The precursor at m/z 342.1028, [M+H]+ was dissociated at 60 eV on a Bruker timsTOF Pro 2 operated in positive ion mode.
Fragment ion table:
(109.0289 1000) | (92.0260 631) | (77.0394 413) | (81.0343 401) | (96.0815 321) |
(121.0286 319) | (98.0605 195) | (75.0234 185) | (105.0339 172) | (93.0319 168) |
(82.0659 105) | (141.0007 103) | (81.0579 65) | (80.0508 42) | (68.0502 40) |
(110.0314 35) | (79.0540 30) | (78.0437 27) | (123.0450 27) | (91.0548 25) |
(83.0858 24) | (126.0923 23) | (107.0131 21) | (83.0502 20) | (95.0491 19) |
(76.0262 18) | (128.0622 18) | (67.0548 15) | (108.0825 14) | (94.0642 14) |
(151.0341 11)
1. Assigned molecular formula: C15H19NO6S
2. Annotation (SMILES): O=C(O)COc1ccc(S(=O)(=O)N2CCOCC3(CC3)C2)cc1
